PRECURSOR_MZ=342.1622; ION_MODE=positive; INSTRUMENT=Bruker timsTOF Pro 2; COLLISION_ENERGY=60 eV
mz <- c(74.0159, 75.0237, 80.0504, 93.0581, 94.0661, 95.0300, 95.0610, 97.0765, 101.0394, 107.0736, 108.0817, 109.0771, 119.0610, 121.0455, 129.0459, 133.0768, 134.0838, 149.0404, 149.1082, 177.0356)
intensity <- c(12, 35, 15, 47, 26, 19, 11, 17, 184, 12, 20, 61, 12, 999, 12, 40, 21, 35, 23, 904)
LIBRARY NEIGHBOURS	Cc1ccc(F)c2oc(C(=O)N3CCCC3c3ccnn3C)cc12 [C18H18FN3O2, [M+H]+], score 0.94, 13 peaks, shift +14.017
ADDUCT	[M+H]+
CANDIDATE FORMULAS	C19H20FN3O2 (+2.8 ppm), C16H24FN3O2S (-7.0 ppm), C14H23N5O3S (+8.1 ppm); 44 CHNOPSFCl formulas within 10 ppm
FORMULA	C19H20FN3O2
FRAGMENTS	177.0356 C10H6FO2+; 149.0404 C9H6FO+; 121.0455 C8H6F+
SMILES	Cc1n[nH]c(C)c1C1CCCN1C(=O)c1cc2c(C)ccc(F)c2o1
